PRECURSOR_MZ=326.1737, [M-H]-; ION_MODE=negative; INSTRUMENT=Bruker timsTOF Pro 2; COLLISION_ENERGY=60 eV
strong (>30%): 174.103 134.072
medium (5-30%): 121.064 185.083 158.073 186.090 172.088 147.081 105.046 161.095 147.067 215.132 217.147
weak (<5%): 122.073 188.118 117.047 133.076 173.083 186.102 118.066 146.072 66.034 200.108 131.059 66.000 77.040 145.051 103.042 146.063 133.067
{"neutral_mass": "327.1808", "precursor_ion": "C16H20N7O-", "fragments": "215.132 C12H15N4-, 185.083 C10H9N4-, 174.103 C10H12N3-, 172.088 C10H10N3-, 158.073 C9H8N3-, 147.067 C7H7N4-, 134.072 C7H8N3-, 105.046 C6H5N2-", "formula": "C16H21N7O", "rdbe": "10", "groups": "amide, pyrrolidine", "smiles": "Cn1nncc1C(=O)N1CC(c2nc(C3CC3)n[nH]2)C(C2CC2)C1"}
